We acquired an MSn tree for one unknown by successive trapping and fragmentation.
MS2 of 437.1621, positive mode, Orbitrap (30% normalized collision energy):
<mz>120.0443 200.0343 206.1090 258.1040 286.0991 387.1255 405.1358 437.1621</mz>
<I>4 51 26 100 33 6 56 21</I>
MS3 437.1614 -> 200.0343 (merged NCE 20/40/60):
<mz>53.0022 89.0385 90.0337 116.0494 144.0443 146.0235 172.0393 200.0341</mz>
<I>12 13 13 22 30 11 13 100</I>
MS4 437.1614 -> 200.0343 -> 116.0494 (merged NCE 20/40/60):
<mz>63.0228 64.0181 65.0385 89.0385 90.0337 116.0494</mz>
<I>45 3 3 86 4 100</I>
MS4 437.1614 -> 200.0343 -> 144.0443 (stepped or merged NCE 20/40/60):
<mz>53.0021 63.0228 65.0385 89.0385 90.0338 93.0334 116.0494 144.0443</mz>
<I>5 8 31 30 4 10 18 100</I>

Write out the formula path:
C23H22FN4O4+ -(C12H16FN3O)-> C11H6NO3+ -(C3O3)-> C8H6N+
C23H22FN4O4+ -(C12H16FN3O)-> C11H6NO3+ -(C2O2)-> C9H6NO+
Precursor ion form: [M+H]+. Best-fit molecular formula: C23H21FN4O4. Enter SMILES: CCc1c(-c2ccc(F)cc2)nn2c1NC(=O)C2CC(=O)Nc1ccccc1C(=O)OC.
